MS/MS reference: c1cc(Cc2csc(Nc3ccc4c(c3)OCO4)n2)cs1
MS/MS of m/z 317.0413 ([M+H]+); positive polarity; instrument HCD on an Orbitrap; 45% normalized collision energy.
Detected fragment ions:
97.0105 327 = C5H5S+, 175.0324 222 = C9H7N2S+, 195.0041 20 = C8H7N2S2+, 203.0273 335 = C10H7N2OS+, 206.0270 37, 220.0301 25 = C10H8N2O2S+, 233.0379 999 = C11H9N2O2S+, 259.0356 52 = C13H11N2S2+, 317.0411 110 = C15H13N2O2S2+
